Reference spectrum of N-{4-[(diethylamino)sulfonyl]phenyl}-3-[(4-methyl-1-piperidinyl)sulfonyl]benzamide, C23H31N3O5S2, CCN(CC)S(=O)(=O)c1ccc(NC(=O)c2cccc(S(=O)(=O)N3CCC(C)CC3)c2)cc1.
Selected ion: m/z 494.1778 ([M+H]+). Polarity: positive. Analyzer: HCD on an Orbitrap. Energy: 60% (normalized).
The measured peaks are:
234.022 / 737, 184.990 / 872, 168.995 / 537, 153.000 / 756, 105.033 / 603, 98.096 / 338,
74.096 / 531, 72.081 / 999
